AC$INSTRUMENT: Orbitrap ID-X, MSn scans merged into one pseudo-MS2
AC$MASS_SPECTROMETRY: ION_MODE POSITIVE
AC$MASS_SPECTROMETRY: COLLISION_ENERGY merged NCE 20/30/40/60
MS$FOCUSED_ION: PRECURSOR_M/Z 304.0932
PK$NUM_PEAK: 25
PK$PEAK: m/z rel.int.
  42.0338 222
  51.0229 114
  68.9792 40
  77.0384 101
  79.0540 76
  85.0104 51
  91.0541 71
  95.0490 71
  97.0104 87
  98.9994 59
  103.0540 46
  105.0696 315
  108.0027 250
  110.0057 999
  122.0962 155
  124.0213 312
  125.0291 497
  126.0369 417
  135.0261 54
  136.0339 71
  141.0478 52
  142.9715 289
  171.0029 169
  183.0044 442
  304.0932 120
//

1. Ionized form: [M+H]+
2. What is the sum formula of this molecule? C15H17N3S2
3. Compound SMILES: CC(=NNC(=S)NCCc1ccccc1)c1cccs1
